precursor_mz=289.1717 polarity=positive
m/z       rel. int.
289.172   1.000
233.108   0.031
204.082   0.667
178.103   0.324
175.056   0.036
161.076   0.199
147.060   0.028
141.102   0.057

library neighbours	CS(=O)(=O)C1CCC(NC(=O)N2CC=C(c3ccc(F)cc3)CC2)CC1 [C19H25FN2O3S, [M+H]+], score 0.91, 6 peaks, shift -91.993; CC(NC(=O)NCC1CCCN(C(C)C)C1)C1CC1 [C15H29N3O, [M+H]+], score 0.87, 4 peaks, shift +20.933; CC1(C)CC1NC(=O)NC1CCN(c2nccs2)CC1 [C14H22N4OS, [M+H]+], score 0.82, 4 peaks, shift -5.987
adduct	[M+H]+
formula	C17H21FN2O
smiles	O=C(NCCC1CC1)N1CC=C(c2ccccc2F)CC1
instrument	Bruker timsTOF Pro 2
collision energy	20 eV
ccs	171.3
